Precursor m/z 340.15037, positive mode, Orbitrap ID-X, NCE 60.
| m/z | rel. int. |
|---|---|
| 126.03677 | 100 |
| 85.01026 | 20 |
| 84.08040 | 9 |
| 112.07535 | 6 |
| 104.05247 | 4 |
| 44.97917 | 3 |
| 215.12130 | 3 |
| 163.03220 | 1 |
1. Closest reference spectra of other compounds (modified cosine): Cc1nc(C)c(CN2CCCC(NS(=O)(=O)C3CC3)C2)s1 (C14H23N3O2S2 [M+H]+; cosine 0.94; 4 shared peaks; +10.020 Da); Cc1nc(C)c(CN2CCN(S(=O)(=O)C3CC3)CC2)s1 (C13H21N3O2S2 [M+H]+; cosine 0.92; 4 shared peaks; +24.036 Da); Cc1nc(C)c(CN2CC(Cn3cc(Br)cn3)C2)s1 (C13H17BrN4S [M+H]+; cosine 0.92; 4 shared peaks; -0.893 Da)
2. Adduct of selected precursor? [M+H]+
3. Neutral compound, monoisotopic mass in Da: 339.1439
4. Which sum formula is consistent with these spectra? C16H25N3OS2
5. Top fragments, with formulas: 126.03677 C6H8NS+, 85.01026 C4H5S+, 84.08040 C5H10N+
6. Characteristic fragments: 84.08040 = tetrahydropyridinium (piperidine type)
7. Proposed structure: Cc1nc(C)c(CN2CCCC(C(=O)N3CCSCC3)C2)s1
8. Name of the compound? 4-{1-[(2,4-dimethyl-1,3-thiazol-5-yl)methyl]piperidine-3-carbonyl}thiomorpholine
